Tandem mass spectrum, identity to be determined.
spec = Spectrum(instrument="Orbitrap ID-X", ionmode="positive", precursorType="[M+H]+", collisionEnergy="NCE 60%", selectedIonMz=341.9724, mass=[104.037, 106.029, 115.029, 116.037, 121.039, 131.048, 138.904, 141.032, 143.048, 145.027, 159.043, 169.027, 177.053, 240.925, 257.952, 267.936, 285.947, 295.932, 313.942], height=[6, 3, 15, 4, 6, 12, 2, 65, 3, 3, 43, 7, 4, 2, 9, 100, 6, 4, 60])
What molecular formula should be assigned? C11H8IN3O2. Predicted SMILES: c1(I)c(C(=O)OCC)nc2c(C#N)cccn12.
